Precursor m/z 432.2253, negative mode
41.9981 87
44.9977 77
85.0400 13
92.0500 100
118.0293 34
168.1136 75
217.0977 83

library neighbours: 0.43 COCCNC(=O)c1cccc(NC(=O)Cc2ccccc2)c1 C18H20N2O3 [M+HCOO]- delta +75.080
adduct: [M+HCOO]-
formula: C20H29N5O3
precursor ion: C21H30N5O5-
diagnostic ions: 41.9981 = cyanate
smiles: O=C1NCCN1C1CCN(C(=O)Nc2cccc(C(=O)NC(C)(C)C)c2)CC1
instrument: Orbitrap ID-X
collision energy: NCE 60
